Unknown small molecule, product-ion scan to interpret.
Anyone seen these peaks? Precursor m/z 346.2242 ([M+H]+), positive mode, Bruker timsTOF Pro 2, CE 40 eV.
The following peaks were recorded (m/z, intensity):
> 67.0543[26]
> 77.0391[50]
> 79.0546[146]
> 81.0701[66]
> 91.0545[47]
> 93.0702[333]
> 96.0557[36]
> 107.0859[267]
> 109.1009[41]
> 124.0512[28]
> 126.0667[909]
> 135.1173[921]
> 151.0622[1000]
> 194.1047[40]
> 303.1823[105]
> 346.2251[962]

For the [M+H]+ case the neutral comes to 346.2242 - 1.0073 = 345.2169 Da.
Mass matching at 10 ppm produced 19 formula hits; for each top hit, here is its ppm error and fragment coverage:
C18H27N5O2 +1.3 ppm, 99%
C15H28FN5O3 -2.0 ppm, 70%
C16H32N3O3P -3.5 ppm, 70%
C13H28ClN9 +3.8 ppm, 76%
C15H31N5O2S -8.5 ppm, 70%
Top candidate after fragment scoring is C18H27N5O2 at +1.3 ppm with RDBE 8.
Diagnostic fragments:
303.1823 C16H23N4O2+, loss of C2H5N
151.0622 C6H7N4O+, loss of C12H21NO
135.1173 C10H15+, loss of C8H13N5O2
107.0859 C8H11+, loss of C10H17N5O2
93.0702 C7H9+, loss of C11H19N5O2
91.0545 C7H7+, loss of C11H21N5O2
81.0701 C6H9+, loss of C12H19N5O2
79.0546 C6H7+, loss of C12H21N5O2
77.0391 C6H5+, loss of C12H23N5O2
Parts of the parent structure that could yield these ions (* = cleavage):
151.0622 *c1nnc2c(=O)n(C)ccn12
81.0701 *C1CCCCC1
Conclusion: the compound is CN(Cc1nnc2c(=O)n(C)ccn12)C(=O)CCCC1CCCCC1, formula C18H27N5O2.
